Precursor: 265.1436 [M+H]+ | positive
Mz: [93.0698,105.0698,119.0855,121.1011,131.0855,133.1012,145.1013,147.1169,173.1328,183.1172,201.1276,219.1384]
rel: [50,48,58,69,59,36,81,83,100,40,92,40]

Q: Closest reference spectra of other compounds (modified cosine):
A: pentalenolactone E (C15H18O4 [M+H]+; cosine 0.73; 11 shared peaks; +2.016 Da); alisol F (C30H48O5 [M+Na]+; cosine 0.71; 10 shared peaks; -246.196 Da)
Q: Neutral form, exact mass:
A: 264.1362
Q: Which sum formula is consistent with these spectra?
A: C15H20O4
Q: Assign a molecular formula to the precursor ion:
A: C15H21O4+
Q: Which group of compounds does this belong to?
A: Prenol lipids / Terpene lactones
Q: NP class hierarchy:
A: Terpenoids > Sesquiterpenoids > Secogermacrane sesquiterpenoids
Q: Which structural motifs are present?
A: lactone
Q: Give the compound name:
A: (4R)-3-methylidene-4-[(E)-3-methyl-4-(4-methyl-5-oxooxolan-2-yl)but-2-enyl]oxolan-2-one
Q: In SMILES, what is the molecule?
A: C=C1C(=O)OCC1CC=C(C)CC1CC(C)C(=O)O1
Q: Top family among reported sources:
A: Asteraceae
Q: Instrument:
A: Orbitrap ID-X
Q: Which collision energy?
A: NCE 30%
